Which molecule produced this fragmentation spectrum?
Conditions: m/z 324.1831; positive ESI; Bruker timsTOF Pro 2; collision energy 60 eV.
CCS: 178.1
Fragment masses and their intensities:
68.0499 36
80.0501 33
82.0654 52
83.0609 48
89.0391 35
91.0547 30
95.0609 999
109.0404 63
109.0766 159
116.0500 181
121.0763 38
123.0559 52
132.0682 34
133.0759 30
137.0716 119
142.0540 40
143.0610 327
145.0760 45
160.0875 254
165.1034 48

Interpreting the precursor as [M+H]+ gives M = 324.1831 - 1.0073, i.e. 323.1758 Da.
How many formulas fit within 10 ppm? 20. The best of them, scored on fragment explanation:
C15H22FN5O2 +0.2 ppm, 100%
C16H26N3O2P -1.4 ppm, 100%
C17H26ClN3O -1.9 ppm, 86%
C18H21N5O +3.8 ppm, 100%
C15H25N5OS -6.7 ppm, 100%
Result: C18H21N5O (+3.8 ppm, RDBE 11). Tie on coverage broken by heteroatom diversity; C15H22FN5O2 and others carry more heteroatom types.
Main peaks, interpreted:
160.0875 C9H10N3+, loss of C9H12N2O
143.0610 C9H7N2+, loss of C9H15N3O
137.0716 C7H9N2O+, loss of C11H13N3
123.0559 C6H7N2O+, loss of C12H15N3
116.0500 C8H6N+, loss of C10H16N4O
109.0766 C6H9N2+, loss of C12H13N3O
109.0404 C5H5N2O+, loss of C13H17N3
95.0609 C5H7N2+, loss of C13H15N3O
82.0654 C5H8N+, loss of C13H14N4O
Candidate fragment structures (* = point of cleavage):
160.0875 *Nc1ncnc2c(C)cccc12
143.0610 *c1ncnc2c(C)cccc12
137.0716 *CCOC(*)c1cnn(C)c1
123.0559 *COC(*)c1cnn(C)c1
Result: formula C18H21N5O, SMILES Cc1cccc2c(NC3CCCOC3c3cnn(C)c3)ncnc12
